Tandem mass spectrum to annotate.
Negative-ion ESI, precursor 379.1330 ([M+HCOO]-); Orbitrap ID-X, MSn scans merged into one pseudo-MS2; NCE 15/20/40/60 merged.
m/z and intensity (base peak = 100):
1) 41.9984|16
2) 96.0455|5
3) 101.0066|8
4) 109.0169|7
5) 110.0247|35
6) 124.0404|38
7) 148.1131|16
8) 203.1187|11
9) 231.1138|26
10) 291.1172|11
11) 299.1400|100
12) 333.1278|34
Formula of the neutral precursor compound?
C17H22N2O3S
What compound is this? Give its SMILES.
CCCCc1ccc(NC(=O)CN2C(=O)CSC(C)C2=O)cc1
